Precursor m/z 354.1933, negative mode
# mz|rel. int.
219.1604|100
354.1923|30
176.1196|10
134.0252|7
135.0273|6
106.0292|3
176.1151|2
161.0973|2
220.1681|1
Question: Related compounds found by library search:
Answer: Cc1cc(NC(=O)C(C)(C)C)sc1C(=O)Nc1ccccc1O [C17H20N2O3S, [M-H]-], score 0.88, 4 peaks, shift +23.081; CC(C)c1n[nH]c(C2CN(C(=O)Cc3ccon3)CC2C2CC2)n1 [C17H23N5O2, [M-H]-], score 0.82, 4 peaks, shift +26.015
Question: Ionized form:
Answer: [M-H]-
Question: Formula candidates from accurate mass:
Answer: C19H25N5O2 (-0.7 ppm), C14H26ClN9 (+1.7 ppm), C18H29NO6 (+3.1 ppm), C15H33NO6S (-6.4 ppm); 30 CHNOPSFCl formulas within 10 ppm
Question: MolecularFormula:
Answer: C19H25N5O2
Question: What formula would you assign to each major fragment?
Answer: 219.1604 C12H19N4-, 176.1196 C10H14N3-, 134.0252 C7H4NO2-
Question: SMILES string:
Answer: CC(C)c1n[nH]c(C2CN(C(=O)Cc3ccc(=O)[nH]c3)CC2C2CC2)n1
Question: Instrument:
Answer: Bruker timsTOF Pro 2
Question: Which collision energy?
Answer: 20/40/60 eV combined
Question: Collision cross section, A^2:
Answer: 200.1
